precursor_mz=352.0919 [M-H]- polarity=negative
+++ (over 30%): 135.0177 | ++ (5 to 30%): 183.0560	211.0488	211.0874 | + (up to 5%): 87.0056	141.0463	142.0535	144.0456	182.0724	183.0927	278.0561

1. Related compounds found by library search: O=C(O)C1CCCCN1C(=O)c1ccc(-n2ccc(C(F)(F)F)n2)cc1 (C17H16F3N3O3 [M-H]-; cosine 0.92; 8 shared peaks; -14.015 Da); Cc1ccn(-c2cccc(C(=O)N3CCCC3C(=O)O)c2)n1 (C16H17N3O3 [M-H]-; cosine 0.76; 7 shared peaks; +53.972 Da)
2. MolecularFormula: C16H14F3N3O3
3. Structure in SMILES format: O=C(O)C1CCCN1C(=O)c1ccc(-n2ccc(C(F)(F)F)n2)cc1
4. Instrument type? Bruker timsTOF Pro 2
5. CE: 60 eV
6. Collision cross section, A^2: 187.3
